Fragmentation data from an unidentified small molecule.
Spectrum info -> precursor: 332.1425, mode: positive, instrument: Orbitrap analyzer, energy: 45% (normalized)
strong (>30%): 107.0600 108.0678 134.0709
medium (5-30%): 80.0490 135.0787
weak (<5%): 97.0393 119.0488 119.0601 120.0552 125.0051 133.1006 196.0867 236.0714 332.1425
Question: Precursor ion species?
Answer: [M+H]+
Question: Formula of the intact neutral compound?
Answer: C17H21N3O2S
Question: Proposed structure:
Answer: Cc1cc(C)c(C)c(S(=O)(=O)N2CCc3ncncc3C2)c1C
